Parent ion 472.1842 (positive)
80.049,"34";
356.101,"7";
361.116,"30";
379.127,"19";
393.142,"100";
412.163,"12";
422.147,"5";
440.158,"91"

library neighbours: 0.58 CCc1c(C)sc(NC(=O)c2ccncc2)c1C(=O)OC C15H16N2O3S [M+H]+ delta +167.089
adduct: [M+H]+
neutral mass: 471.1770
candidate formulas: C25H24F3N3O3 (-0.1 ppm), C30H27ClFNO (+0.9 ppm), C15H30F4N3O7P (+2.5 ppm), C18H35FN3O4PS2 (-4.5 ppm), C14H29N7O9S (+4.6 ppm); 121 CHNOPSFCl formulas within 5 ppm
formula: C25H24F3N3O3
smiles: COC(=O)C1=C(N)N(c2cccc(C(F)(F)F)c2)C2=C(C(=O)CC(C)(C)C2)C1c1cccnc1
instrument: Orbitrap ID-X
collision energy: 45% (normalized)
